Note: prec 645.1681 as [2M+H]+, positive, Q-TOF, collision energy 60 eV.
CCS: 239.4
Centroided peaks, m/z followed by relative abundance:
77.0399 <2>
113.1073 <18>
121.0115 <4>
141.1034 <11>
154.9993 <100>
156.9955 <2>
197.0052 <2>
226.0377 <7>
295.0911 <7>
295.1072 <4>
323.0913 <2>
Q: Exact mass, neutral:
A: 322.0810
Q: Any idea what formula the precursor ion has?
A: C30H37N4O4S4+
Q: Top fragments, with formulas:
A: 154.9993 C7H7S2+, 141.1034 C7H13N2O+, 113.1073 C6H13N2+
Q: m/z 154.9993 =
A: C7H7S2+
Q: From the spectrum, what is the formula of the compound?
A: C15H18N2O2S2
Q: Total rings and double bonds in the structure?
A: 8
Q: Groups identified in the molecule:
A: amide; lactam; thioether; piperazine; thiophene
Q: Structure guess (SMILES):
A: O=C(C1SCCc2sccc21)N1CCN(C2CC2)C(=O)C1
